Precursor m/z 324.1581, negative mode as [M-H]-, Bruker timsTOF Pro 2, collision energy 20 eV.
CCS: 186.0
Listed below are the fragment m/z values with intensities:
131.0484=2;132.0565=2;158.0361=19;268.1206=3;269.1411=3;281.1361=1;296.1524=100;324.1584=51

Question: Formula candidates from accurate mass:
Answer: C16H19N7O (+0.8 ppm), C14H29FNO2PS (+4.0 ppm), C14H24N5O2P (-4.3 ppm), C10H24ClN7O3 (+7.6 ppm); 31 CHNOPSFCl formulas within 10 ppm
Question: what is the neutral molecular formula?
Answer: C16H19N7O
Question: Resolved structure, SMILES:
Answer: n1(CC)cc(C(=O)Nc2cccc(-n3cnnn3)c2)c(C(C)C)n1
Question: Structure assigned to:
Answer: 1-ethyl-3-(propan-2-yl)-N-[3-(1H-1,2,3,4-tetrazol-1-yl)phenyl]-1H-pyrazole-4-carboxamide
